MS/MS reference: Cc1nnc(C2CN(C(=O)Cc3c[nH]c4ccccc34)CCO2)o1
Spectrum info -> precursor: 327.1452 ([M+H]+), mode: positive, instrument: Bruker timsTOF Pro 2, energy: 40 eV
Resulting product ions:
85.040;2,
86.060;7,
103.055;2,
128.083;2,
130.066;100,
141.067;5,
158.061;16,
170.093;14
Collision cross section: 173.4
